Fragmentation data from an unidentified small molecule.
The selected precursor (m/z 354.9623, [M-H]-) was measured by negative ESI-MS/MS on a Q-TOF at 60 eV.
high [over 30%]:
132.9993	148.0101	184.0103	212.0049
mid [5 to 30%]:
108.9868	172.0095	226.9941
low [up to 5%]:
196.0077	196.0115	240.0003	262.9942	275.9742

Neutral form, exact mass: 355.9692. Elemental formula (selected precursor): C13H8ClN2O4S2-. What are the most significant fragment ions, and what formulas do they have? 212.0049 C11H4N2OS-, 148.0101 C7H4N2S-, 132.9993 C7H3NS-. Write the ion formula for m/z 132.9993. C7H3NS-. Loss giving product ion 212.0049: C2H4ClO3S. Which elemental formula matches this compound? C13H9ClN2O4S2. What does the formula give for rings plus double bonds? 10. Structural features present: amide; sulfone; benzene ring; furan; thiazole; aryl chloride. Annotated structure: CS(=O)(=O)c1ccc2nc(NC(=O)c3ccc(Cl)o3)sc2c1.
